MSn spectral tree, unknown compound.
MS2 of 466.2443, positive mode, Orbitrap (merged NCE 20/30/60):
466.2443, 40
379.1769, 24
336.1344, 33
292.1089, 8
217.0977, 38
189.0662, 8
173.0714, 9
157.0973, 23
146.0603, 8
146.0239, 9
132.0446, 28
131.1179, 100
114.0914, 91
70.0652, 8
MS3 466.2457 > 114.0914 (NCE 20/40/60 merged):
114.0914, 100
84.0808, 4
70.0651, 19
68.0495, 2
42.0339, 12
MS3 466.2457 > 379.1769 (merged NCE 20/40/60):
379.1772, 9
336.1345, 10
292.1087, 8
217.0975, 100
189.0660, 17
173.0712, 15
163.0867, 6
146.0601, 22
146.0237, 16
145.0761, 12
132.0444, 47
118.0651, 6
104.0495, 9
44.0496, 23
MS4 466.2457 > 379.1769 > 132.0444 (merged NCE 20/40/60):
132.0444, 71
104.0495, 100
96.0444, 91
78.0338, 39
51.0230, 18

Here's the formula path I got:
C25H32N5O4+ -(C19H20N4O3)-> C6H12NO+
C25H32N5O4+ -(C4H9NO)-> C21H23N4O3+ -(C13H17N3O2)-> C8H6NO+
Ionization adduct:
[M+H]+
Give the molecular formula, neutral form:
C25H31N5O4
2D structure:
c1(N2CCOCC2)cccc(C=CC(=O)c2ccc(NC(=O)NCCN3CCOCC3)cc2)n1
